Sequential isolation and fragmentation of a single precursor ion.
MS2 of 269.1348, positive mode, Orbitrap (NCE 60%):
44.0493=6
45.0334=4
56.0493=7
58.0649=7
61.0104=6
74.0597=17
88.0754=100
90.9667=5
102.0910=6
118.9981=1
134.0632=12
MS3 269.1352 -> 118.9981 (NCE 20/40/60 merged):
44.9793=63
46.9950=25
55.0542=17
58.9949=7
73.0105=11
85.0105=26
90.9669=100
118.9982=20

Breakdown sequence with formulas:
C10H25N2O2S2+ -(C6H18N2O2)-> C4H7S2+
1. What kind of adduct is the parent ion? [M+H]+
2. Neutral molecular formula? C10H24N2O2S2
3. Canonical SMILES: CN(CCO)CCSSCCN(C)CCO
